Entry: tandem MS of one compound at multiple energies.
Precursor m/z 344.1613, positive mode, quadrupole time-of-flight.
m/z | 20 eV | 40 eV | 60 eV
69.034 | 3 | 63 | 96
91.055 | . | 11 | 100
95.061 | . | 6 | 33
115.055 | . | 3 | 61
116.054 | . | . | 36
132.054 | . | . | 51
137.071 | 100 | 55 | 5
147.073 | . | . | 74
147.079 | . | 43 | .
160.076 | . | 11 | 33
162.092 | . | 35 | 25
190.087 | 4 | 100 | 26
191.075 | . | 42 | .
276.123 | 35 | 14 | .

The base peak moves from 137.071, C7H9N2O+, at the lowest energy to 91.055, C7H7+, at the highest.
{"adduct": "[M+H]+", "fragments": "276.123 C15H18NO4+; 190.087 C11H12NO2+; 162.092 C10H12NO+; 160.076 C10H10NO+; 147.079 C10H11O+; 137.071 C7H9N2O+; 132.054 C7H6N3+; 115.055 C9H7+", "formula": "C18H21N3O4", "smiles": "COc1ccc(C(=O)O)c2c1CN(C(=O)CC(C)n1cccn1)CC2"}
